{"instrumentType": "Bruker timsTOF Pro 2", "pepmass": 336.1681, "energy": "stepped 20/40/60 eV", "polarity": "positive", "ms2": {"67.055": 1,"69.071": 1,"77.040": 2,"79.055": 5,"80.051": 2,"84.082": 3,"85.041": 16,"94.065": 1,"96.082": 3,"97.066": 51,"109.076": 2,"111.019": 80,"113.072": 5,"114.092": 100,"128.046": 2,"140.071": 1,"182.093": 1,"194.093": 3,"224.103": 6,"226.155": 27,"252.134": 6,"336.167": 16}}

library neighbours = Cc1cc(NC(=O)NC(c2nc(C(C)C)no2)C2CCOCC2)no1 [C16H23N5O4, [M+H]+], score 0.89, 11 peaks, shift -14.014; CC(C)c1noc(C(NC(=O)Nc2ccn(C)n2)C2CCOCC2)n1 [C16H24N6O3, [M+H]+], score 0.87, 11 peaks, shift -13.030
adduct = [M+H]+
candidate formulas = C12H22FN5O5 (+1.0 ppm), C15H21N5O4 (+4.4 ppm), C15H29NO3S2 (+5.8 ppm), C13H21N9S (-9.7 ppm); 34 CHNOPSFCl formulas within 10 ppm
formula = C15H21N5O4
precursor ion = C15H22N5O4+
fragments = 226.155 C11H20N3O2+; 114.092 C6H12NO+; 111.019 C4H3N2O2+; 97.066 C6H9O+; 85.041 C3H5N2O+
groups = urea
smiles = CC(C)c1noc(C(NC(=O)Nc2ccon2)C2CCOCC2)n1
